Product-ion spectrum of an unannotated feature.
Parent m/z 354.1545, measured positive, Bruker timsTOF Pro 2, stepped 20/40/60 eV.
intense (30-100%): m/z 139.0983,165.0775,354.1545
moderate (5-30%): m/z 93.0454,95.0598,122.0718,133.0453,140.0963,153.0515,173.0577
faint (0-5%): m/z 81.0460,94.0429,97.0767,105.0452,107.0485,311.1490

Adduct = [M+H]+
Formula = C16H18F3N5O
Groups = aniline nitrogen; urea; benzene ring; pyrimidine; trifluoromethyl
Smiles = c1cccc(CC(F)(F)F)c1CNC(=O)Nc1nccc(N(C)C)n1
